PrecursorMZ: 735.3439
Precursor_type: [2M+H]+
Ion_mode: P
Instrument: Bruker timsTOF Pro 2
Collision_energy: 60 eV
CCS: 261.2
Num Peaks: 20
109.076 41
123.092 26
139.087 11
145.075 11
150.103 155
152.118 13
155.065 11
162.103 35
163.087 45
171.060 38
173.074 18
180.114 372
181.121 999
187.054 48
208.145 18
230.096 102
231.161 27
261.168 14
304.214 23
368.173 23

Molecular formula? C16H25N5O3S. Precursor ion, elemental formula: C32H51N10O6S2+. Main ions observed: 187.054 C7H11N2O2S+; 180.114 C9H14N3O+; 171.060 C7H11N2OS+; 163.087 C9H11N2O+; 162.103 C9H12N3+; 150.103 C8H12N3+; 109.076 C6H9N2+. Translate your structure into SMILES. CCn1cc(C2CN(S(=O)(=O)c3cn(CC(C)C)cn3)CCO2)cn1.
